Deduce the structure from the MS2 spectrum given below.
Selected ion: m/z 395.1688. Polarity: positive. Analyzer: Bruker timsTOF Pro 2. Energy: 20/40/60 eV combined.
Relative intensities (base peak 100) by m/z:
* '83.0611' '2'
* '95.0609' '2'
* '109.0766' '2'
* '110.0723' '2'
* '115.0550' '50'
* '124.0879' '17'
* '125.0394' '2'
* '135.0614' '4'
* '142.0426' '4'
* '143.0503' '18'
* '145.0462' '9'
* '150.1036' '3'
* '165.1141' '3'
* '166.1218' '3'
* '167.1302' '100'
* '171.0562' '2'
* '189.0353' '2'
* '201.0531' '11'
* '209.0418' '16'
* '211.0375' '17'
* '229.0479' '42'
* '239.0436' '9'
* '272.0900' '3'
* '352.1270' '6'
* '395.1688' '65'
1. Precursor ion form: [M+H]+
2. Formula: C19H21F3N4O2
3. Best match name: 1-(1-methyl-1H-pyrazol-4-yl)-4-[(1R,2R)-2-[4-(trifluoromethoxy)phenyl]cyclopropanecarbonyl]piperazine
4. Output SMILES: C1CN(C(=O)C2CC2c2ccc(OC(F)(F)F)cc2)CCN1c1cnn(C)c1
